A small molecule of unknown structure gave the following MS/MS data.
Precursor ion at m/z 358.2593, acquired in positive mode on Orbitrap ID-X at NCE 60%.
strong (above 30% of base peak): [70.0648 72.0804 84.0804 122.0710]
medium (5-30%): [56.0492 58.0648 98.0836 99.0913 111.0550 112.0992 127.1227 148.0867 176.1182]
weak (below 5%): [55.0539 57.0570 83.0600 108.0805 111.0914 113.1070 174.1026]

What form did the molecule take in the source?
[M+H]+
Candidate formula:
C20H31N5O
Which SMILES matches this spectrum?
C1CN(CC)CCN1CC#CCOC1CCN(c2cncc(C)n2)CC1
Compound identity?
2-(4-{[4-(4-ethylpiperazin-1-yl)but-2-yn-1-yl]oxy}piperidin-1-yl)-6-methylpyrazine
